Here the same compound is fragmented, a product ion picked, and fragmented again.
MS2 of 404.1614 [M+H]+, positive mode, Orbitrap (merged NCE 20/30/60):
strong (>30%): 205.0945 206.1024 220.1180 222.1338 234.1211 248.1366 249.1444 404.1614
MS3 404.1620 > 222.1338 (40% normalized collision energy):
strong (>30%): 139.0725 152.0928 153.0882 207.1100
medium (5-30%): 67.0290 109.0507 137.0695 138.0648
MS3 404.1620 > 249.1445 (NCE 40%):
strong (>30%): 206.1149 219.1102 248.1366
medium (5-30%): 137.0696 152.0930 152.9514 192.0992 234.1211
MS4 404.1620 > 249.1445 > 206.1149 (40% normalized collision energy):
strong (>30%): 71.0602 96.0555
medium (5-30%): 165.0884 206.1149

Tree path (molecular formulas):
C16H22N9O2S+ -(C7H7O2S)-> C9H15N9+ -(CH3N2)-> C8H12N7+
- What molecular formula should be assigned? C16H21N9O2S
- Compound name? N-[4,6-bis(dimethylamino)-1,3,5-triazin-2-yl]-4-methyl-N-(4H-1,2,4-triazol-4-yl)benzenesulfonamide
- What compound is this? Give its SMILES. Cc1ccc(S(=O)(=O)N(c2nc(N(C)C)nc(N(C)C)n2)n2cnnc2)cc1
